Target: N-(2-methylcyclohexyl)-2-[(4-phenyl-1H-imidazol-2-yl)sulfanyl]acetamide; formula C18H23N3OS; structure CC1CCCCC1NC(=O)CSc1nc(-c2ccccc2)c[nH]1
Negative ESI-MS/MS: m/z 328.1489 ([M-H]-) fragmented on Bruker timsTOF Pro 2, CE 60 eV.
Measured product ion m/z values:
high (>30%): 174.026 [C9H6N2S-]
mid (5-30%): 141.046 [C9H5N2-], 143.062 [C9H7N2-], 147.015, 173.018 [C9H5N2S-], 187.033 [C10H7N2S-]
low (<5%): 187.040
